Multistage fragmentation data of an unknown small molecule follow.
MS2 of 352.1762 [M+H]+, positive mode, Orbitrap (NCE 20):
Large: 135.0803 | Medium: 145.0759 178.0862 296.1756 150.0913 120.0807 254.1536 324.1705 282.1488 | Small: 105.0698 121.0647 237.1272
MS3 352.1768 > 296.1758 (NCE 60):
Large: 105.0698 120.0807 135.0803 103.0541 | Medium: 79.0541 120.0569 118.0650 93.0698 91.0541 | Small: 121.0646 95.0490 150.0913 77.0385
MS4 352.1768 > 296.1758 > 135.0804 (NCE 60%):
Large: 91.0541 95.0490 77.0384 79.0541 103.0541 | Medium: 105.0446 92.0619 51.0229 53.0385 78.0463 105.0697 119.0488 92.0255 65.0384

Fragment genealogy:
C19H22N5O2+ -(CN2O)-> C18H22N3O+ -(C9H11N3)-> C9H11O+
FORMULA: C19H21N5O2
SMILES: COc1ccc(CCNC(=O)C(Cc2ccccc2)n2cnnn2)cc1
